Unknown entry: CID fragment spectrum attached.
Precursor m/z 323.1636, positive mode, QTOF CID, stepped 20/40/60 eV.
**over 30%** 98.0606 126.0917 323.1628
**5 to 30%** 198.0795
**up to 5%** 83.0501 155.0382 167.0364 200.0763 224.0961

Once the [M+H]+ adduct is accounted for, M = 323.1636 - 1.0073 = 322.1563 Da.
Elemental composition C16H23ClN4O (+0.9 ppm, RDBE 7), picked from 40 formulas within 10 ppm.
My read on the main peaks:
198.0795 C9H13ClN3+, loss of C7H11NO
126.0917 C7H12NO+, loss of C9H12ClN3
98.0606 C5H8NO+, loss of C11H16ClN3
Observed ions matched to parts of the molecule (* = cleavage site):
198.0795 *N1CCN(c2ccncc2Cl)CC1
126.0917 *CCNC(=O)C1CCC1
98.0606 *NC(=O)C1CCC1
With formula C16H23ClN4O, the structure that explains the spectrum is N(CCN1CCN(c2ccncc2Cl)CC1)C(=O)C1CCC1.
